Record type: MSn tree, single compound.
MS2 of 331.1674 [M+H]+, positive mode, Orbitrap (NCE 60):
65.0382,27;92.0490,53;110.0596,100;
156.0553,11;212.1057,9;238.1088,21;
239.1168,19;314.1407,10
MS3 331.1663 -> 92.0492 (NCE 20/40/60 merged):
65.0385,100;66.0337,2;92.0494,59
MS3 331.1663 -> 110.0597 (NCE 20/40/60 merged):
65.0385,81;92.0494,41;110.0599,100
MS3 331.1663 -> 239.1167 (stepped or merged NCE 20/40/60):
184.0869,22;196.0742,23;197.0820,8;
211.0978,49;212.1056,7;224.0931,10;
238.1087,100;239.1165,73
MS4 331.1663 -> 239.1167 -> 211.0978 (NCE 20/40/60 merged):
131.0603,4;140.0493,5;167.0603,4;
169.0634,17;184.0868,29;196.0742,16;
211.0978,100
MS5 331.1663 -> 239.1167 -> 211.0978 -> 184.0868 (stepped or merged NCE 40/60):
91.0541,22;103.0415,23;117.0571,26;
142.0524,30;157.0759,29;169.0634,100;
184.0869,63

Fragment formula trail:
C19H19N6+ -(C13H13N5)-> C6H6N+
C19H19N6+ -(C6H6N)-> C13H13N5+ -(CH2N)-> C12H11N4+ -(CHN)-> C11H10N3+
Formula	C19H18N6
Name	1-(3,4-dimethylphenyl)-N-(pyridin-2-ylmethyl)-1H-pyrazolo[3,4-d]pyrimidin-4-amine
Smiles	Cc1ccc(-n2ncc3c(NCc4ccccn4)ncnc32)cc1C
